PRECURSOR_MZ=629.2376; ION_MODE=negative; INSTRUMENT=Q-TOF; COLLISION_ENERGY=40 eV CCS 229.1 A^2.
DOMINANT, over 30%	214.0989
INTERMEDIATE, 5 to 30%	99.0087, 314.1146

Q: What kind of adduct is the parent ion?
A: [2M-H]-
Q: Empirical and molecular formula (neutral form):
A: C16H17N3O4
Q: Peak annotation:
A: 314.1146 C16H16N3O4-, 214.0989 C12H12N3O-, 99.0087 C4H3O3-
Q: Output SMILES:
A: c1(C(=O)NCC)cc(NC(=O)CCC(=O)O)nc2ccccc12
